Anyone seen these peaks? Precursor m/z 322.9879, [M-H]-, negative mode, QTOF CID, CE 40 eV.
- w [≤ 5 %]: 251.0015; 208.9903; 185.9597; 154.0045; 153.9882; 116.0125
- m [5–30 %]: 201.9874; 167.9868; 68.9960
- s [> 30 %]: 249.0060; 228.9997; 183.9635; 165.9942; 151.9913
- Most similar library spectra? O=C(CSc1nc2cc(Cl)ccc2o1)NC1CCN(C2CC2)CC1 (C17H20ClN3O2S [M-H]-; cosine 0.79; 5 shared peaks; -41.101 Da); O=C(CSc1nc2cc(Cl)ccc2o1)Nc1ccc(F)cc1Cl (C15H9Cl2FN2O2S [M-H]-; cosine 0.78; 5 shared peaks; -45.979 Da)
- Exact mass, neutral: 323.9947
- Formula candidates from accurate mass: C15H10Cl2O4 (-1.4 ppm), C11H8ClF3N2O2S (+1.4 ppm), C9H10FN2O6PS (-9.1 ppm); 98 CHNOPSFCl formulas within 10 ppm
- Which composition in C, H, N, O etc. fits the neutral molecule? C11H8ClF3N2O2S
- What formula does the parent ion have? C11H7ClF3N2O2S-
- Which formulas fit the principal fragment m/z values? 151.9913 C7H3ClNO-, 68.9960 CF3-
- In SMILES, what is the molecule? O=C(CSc1nc2cc(Cl)ccc2o1)NCC(F)(F)F
